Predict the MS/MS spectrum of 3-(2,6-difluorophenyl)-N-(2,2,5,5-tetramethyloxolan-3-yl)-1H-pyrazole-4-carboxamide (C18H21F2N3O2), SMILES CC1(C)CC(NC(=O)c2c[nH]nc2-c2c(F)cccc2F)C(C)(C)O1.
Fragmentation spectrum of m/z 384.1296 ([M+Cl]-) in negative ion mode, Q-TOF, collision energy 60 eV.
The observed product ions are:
Abundant | 179.042 [C9H5F2N2-]
Less abundant | 202.041 / 201.038 / 201.033 / 201.029 / 177.050 / 174.039 / 158.061 / 151.036 / 115.031 / 113.023 [C6H3F2-]
Low abundance | 204.041 / 203.096 / 200.028 / 184.051 [C10H6N3O-]
